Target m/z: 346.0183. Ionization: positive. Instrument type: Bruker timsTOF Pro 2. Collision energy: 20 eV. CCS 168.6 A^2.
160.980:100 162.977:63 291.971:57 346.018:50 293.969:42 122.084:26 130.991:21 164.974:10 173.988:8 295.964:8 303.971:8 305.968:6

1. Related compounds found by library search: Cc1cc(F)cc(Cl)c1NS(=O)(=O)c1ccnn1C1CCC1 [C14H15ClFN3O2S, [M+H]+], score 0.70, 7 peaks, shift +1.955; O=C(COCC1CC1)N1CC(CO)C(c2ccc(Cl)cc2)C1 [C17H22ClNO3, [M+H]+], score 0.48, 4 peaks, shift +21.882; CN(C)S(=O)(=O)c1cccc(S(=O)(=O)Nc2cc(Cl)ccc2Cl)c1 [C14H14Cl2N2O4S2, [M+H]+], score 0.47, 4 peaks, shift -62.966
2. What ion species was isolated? [M+H]+
3. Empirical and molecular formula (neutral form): C13H13Cl2N3O2S
4. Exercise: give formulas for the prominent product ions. 291.971 C9H8Cl2N3O2S+; 130.991 C3H3N2O2S+; 122.084 C7H10N2+
5. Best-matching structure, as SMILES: O=S(=O)(Nc1c(Cl)cccc1Cl)c1ccnn1C1CCC1
6. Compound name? 1-cyclobutyl-N-(2,6-dichlorophenyl)-1H-pyrazole-5-sulfonamide
